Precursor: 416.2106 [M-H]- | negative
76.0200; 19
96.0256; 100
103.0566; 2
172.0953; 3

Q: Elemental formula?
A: C21H28FN5O3
Q: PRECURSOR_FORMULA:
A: C21H27FN5O3-
Q: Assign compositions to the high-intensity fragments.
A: 96.0256 C5H3FN-
Q: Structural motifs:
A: amide, lactam, methoxy, pyridine, pyrazole, aryl fluoride
Q: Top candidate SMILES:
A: COCCn1cc(C2C(CNC(=O)c3ccncc3F)CC(=O)N2C(C)(C)C)cn1
Q: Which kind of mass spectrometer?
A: Bruker timsTOF Pro 2
Q: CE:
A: 60 eV
Q: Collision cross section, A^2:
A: 201.5
